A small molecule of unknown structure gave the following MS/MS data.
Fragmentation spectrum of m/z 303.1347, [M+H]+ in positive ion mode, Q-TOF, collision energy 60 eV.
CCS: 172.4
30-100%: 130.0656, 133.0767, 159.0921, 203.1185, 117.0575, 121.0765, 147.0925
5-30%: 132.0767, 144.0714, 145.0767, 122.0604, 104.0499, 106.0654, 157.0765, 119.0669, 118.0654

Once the [M+H]+ adduct is accounted for, M = 303.1347 - 1.0073 = 302.1274 Da.
40 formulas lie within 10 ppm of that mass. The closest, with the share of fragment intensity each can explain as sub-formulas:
C16H18N2O4 +2.5 ppm, 86%
C14H15FN6O -5.7 ppm, 86%
C9H15FN8O3 +7.6 ppm, 86%
C11H16F2N6O2 -9.5 ppm, 86%
Tied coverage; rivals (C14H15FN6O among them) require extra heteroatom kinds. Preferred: C16H18N2O4, +2.5 ppm, RDBE 9.
Fragment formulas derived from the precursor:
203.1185 C12H15N2O+, loss of C4H4O3
159.0921 C10H11N2+, loss of C6H8O4
133.0767 C8H9N2+, loss of C8H10O4
130.0656 C9H8N+, loss of C7H11NO4
117.0575 C8H7N+, loss of C8H12NO4
Structural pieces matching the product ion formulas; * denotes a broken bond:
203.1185 *CN(*)c1cccc(N2CCCCC2=O)c1
Confirmed: O=C(O)C1CC(=O)N(c2cccc(N3CCCCC3=O)c2)C1 (C16H18N2O4).
